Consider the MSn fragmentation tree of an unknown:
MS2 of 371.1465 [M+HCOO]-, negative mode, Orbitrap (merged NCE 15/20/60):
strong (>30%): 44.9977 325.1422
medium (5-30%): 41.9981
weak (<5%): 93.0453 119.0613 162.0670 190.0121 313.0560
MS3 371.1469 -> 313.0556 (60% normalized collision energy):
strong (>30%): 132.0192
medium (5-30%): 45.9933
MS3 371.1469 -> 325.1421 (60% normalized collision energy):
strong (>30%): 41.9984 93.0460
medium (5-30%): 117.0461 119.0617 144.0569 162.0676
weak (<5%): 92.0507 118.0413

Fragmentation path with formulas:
C17H19N6O4- -(CH2O2)-> C16H17N6O2-
Elemental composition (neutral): C16H18N6O2. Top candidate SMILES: Cc1ncncc1C(=O)N1CCN(c2ncccc2C(N)=O)CC1.
